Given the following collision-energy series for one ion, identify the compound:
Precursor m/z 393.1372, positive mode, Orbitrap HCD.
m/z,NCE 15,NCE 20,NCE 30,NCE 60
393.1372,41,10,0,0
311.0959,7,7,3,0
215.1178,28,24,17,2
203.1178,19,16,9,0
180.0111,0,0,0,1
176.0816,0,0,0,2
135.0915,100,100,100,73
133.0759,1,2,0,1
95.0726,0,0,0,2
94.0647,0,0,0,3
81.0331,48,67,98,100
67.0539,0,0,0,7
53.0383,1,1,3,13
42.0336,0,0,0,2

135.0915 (C8H11N2+) is most intense at low collision energy but is overtaken by 81.0331 (C5H5O+) at high collision energy.
{"adduct": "[M+H]+", "formula": "C21H20N4O2S", "smiles": "Cn1nc(CN(Cc2ccco2)C(=O)c2nc3ccccc3s2)c2c1CCC2"}
